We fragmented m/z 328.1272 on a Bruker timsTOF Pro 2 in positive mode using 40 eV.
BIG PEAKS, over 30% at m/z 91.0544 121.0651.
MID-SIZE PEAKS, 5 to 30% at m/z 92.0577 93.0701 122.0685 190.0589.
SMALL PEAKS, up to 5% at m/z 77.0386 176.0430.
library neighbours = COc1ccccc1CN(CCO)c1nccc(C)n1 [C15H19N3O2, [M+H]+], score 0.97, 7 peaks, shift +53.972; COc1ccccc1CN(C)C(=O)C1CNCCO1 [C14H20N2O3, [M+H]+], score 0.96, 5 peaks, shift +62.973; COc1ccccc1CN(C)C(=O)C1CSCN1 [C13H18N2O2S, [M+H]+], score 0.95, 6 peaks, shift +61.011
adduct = [M+H]+
formula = C15H16F3N3O2
diagnostic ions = 91.0544 = benzyl/tropylium; 77.0386 = phenyl
smiles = COc1ccccc1CN(CCO)c1nccc(C(F)(F)F)n1
